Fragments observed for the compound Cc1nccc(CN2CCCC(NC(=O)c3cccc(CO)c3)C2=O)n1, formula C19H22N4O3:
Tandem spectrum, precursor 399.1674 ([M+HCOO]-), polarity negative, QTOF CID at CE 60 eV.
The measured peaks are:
[107.062 100] (C6H7N2-), [107.051 14] (C7H7O-), [150.056 10] (C8H8NO2-), [232.098 8] (C13H14NO3-), [120.045 7] (C7H6NO-), [137.035 3] (C6H5N2O2-), [202.086 3] (C12H12NO2-), [122.072 2] (C6H8N3-)
Ion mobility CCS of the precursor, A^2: 197.0
